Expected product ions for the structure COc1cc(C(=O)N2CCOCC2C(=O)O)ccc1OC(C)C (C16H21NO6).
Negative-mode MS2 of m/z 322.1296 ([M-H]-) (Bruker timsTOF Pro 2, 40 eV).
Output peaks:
strong (>30%): 165.092 [C10H13O2-] 122.037 [C7H6O2-] 209.082
medium (5-30%): 150.068 [C9H10O2-] 166.027 107.014
